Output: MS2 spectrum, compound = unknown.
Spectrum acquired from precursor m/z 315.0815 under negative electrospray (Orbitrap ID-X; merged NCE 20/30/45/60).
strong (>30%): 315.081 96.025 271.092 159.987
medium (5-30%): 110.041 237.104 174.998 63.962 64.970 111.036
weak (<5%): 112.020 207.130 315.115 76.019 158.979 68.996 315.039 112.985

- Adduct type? [M-H]-
- Elemental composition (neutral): C13H17FN2O4S
- Please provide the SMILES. CCC1(C(=O)O)CCN(S(=O)(=O)c2cncc(F)c2)CC1
